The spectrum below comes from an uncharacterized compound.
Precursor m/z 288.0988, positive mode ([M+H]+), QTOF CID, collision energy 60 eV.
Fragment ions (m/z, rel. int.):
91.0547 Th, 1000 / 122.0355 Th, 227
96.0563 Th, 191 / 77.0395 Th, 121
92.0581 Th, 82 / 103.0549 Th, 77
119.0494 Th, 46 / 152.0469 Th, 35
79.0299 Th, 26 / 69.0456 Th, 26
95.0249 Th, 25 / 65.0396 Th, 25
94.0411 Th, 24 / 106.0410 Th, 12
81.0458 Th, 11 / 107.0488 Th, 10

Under [M+H]+, neutral M equals 288.0988 - 1.0073 = 287.0915 Da.
How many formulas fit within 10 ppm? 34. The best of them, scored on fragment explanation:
C11H14FN3O5 -0.8 ppm, 100%
C14H13N3O4 +3.2 ppm, 100%
C9H14ClN7O2 +6.2 ppm, 100%
Rather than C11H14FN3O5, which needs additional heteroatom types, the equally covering C14H13N3O4 is selected (+3.2 ppm, RDBE 10).
Fragments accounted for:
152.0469 C6H6N3O2+, loss of C8H8O2
122.0355 C5H4N3O+, loss of C9H10O3
119.0494 C8H7O+, loss of C6H7N3O3
103.0549 C8H7+, loss of C6H7N3O4
96.0563 C4H6N3+, loss of C10H8O4
91.0547 C7H7+, loss of C7H7N3O4; benzyl/tropylium
77.0395 C6H5+, loss of C8H9N3O4; phenyl
What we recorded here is 2-[3-(2,3-dihydro-1-benzofuran-2-amido)-1H-pyrazol-1-yl]acetic acid, with formula C14H13N3O4 and SMILES O=C(O)Cn1ccc(NC(=O)C2Cc3ccccc3O2)n1.
